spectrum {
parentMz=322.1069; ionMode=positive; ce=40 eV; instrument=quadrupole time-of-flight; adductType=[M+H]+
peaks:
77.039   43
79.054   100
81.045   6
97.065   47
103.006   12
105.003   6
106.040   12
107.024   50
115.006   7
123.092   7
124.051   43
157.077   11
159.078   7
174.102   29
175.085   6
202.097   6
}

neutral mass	321.0993
precursor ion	C14H17ClN5O2+
fragments	124.051 C5H6N3O+; 107.024 C5H3N2O+; 97.065 C6H9O+; 79.054 C6H7+; 77.039 C6H5+
formula	C14H16ClN5O2
rdbe	9
groups	amide; alcohol; pyrazole; aryl chloride
smiles	C(=O)(NC1CC(Cn2cc(Cl)cn2)CC1O)c1ccnnc1
name	rac-N-[(1R,2R)-4-[(4-chloro-1H-pyrazol-1-yl)methyl]-2-hydroxycyclopentyl]pyridazine-4-carboxamide
